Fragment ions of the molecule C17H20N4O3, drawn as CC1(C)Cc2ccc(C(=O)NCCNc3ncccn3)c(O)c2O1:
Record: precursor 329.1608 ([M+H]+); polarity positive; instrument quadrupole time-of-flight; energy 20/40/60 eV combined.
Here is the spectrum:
above 30% of base peak: 191.071 [C11H11O3+] 329.162 [C17H21N4O3+]
5-30%: 122.072 [C6H8N3+] 234.113 [C13H16NO3+] 139.098 [C6H11N4+] 149.024 [C8H5O3+] 311.151 [C17H19N4O2+] 121.029 [C7H5O2+] 115.055 [C9H7+] 91.054 [C7H7+]
below 5%: 117.070 [C9H9+]
Collision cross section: 182.3
